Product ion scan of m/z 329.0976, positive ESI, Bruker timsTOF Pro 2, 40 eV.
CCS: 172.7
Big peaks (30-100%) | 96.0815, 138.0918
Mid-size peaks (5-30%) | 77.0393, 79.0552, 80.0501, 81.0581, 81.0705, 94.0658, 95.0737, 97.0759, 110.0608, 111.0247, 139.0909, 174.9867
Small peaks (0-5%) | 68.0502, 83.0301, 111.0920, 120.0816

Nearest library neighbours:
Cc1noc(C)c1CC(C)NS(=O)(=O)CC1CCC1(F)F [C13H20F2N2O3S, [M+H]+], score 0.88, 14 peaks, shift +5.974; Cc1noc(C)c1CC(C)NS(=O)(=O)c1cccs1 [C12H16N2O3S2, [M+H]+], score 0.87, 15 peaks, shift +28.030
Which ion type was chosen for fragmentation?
[M+H]+
Possible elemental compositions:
C15H13FN6S (-1.0 ppm), C14H17FN2O4S (+3.1 ppm), C11H22Cl2N4OS (+3.6 ppm); 80 CHNOPSFCl formulas within 10 ppm
What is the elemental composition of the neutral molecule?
C14H17FN2O4S
Assign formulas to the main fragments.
138.0918 C8H12NO+, 111.0247 C6H4FO+, 96.0815 C6H10N+, 95.0737 C6H9N+, 81.0581 C5H7N+
Identify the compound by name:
N-[1-(3,5-dimethyl-1,2-oxazol-4-yl)propan-2-yl]-3-fluoro-5-hydroxybenzene-1-sulfonamide
Putative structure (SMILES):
O=S(=O)(NC(C)Cc1c(C)noc1C)c1cc(O)cc(F)c1
